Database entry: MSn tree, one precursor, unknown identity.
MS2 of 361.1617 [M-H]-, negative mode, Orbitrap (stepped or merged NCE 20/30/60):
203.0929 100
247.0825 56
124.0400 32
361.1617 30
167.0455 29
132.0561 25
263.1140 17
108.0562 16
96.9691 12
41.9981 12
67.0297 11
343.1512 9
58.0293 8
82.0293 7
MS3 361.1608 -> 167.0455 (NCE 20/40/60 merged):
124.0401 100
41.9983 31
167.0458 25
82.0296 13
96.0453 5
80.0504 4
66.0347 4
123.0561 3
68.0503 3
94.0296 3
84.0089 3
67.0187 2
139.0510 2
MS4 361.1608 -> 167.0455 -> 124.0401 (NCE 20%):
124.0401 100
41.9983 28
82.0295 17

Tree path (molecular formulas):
C16H21N6O4- -(C9H14N4O)-> C7H7N2O3- -(CHNO)-> C6H6NO2-
Q: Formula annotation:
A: C16H22N6O4
Q: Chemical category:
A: Amino acids, peptides, and analogues
Q: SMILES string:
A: NC(=O)C1CCCN1C(=O)C(Cc1cnc[nH]1)NC(=O)C1CCC(=O)N1
Q: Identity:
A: protirelin
